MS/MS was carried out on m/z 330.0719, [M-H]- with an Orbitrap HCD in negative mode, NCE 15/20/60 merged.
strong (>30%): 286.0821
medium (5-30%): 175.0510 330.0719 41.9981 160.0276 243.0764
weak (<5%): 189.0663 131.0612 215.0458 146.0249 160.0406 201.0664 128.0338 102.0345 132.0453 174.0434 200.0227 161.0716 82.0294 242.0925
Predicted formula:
C15H13N3O6
Structural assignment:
OC(=O)CNc1cccc2c1C(=O)N(C1CCC(=O)NC1=O)C2=O
Library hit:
Thalidomide-NH-CH2-COOH
